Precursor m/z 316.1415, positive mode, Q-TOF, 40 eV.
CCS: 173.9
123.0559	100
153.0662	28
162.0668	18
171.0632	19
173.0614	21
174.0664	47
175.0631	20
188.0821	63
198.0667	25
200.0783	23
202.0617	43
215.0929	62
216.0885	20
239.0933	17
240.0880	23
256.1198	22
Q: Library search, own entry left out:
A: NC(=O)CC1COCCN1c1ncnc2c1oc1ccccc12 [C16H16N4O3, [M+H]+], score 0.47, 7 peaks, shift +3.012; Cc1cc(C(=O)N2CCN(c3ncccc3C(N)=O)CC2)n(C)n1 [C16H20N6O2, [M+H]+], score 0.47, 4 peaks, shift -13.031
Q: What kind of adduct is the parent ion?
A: [M+H]+
Q: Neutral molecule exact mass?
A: 315.1331
Q: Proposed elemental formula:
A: C15H17N5O3
Q: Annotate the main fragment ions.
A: 256.1198 C13H14N5O+; 240.0880 C12H10N5O+; 174.0664 C9H8N3O+; 153.0662 C7H9N2O2+; 123.0559 C6H7N2O+
Q: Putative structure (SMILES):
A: COCc1nn(C)cc1C(=O)Nc1cn(C)nc1-c1ccco1
